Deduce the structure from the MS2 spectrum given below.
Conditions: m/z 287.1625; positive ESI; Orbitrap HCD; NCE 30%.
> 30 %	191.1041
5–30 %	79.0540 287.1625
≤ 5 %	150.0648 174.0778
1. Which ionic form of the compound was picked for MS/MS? [M+H]+
2. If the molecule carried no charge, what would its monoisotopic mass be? 286.1542
3. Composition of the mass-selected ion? C14H19N6O+
4. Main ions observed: 191.1041 C8H11N6+; 79.0540 C6H7+
5. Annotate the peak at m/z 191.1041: C8H11N6+
6. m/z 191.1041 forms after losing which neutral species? C6H8O
7. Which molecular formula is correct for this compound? C14H18N6O
8. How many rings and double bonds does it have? 9
9. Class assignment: Cyclopentyl nucleosides
10. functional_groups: alcohol, imidazole, pyrimidine
11. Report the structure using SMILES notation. Nc1nc(NC2CC2)c2ncn(C3C=CC(CO)C3)c2n1
12. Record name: abacavir
